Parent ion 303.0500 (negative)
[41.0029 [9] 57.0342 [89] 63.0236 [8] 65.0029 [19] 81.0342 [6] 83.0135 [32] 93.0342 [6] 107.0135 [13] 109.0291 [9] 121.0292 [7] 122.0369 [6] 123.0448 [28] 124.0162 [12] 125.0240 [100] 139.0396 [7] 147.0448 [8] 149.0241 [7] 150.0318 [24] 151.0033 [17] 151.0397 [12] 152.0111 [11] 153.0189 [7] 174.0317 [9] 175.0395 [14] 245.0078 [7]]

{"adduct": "[M-H]-", "candidate_formulas": "C13H18Cl2N2S (+1.6 ppm), C12H12N6S2 (+2.6 ppm), C15H12O7 (-3.4 ppm); 35 CHNOPSFCl formulas within 5 ppm", "formula": "C15H12O7", "precursor_ion": "C15H11O7-", "rdbe": "10", "instrument": "Orbitrap ID-X", "collision_energy": "NCE 60"}
